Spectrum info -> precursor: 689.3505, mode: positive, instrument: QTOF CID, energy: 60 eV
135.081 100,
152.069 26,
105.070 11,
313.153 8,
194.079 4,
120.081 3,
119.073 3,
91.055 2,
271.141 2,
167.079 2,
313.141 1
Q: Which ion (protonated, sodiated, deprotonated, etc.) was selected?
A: [2M+H]+
Q: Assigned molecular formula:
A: C17H23F3N2O2
Q: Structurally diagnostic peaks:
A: 91.055 = benzyl/tropylium
Q: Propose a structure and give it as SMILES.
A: COCc1ccc(CNC2CCC(C(F)(F)F)N(C(C)=O)C2)cc1
Q: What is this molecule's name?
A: 1-[5-({[4-(methoxymethyl)phenyl]methyl}amino)-2-(trifluoromethyl)piperidin-1-yl]ethan-1-one
